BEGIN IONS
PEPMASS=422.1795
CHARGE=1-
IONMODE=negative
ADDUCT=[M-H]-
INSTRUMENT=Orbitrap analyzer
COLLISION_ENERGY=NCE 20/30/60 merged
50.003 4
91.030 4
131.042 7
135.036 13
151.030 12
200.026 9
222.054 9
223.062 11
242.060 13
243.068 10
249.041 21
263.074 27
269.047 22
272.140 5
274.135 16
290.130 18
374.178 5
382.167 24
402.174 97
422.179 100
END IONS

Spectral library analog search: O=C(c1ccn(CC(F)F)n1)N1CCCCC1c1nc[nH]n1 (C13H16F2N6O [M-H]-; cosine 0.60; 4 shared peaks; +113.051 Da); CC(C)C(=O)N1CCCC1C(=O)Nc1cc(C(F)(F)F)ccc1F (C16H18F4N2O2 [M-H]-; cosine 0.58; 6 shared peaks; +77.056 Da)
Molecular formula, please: C20H24F3N5O2
Mass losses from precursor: FH (hydrogen fluoride) to 402.174
Identify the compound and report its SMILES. CC1CCCCN1CC(=O)Nc1ccc(F)c(NC(=O)c2cnn(C)c2C(F)F)c1
